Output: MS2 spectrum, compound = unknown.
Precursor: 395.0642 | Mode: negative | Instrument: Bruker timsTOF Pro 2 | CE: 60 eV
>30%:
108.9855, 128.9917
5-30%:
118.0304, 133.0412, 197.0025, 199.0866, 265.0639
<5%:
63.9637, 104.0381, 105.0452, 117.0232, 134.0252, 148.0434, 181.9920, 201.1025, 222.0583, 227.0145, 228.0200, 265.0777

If [M-H]- is correct, the neutral compound is 395.0642 + 1.0073 = 396.0715 Da.
Filtering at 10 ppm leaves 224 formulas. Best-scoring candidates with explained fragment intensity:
C13H15F3N4O5S -0.1 ppm, 99%
C18H18ClFN2O3S +1.0 ppm, 100%
C14H19F2N2O5PS -1.4 ppm, 99%
C17H18FN2O4PS +1.5 ppm, 100%
C10H14ClFN8O6 +1.5 ppm, 98%
Equally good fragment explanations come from C18H18ClFN2O3S and C17H18FN2O4PS. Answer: C18H18ClFN2O3S, with +1.0 ppm error and RDBE 10.
Assign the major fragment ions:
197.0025 C7H5N2O3S-, loss of C11H12ClF
148.0434 C5H10NO2S-, loss of C13H7ClFNO
128.9917 C6H3ClF-, loss of C12H14N2O3S
118.0304 C7H4NO-, loss of C11H13ClFNO2S
108.9855 C6H2Cl-, loss of C12H15FN2O3S
63.9637 O2S-, loss of C18H17ClFN2O
These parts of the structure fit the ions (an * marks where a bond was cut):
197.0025 *NS(=O)(=O)c1ccc(NC(*)=O)cc1
148.0434 *S(=O)(=O)NC1CCCC1
128.9917 *c1ccc(Cl)cc1F
118.0304 *C(=O)Nc1ccc(*)cc1
Assigned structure O=C(Nc1ccc(S(=O)(=O)NC2CCCC2)cc1)c1ccc(Cl)cc1F; molecular formula C18H18ClFN2O3S.
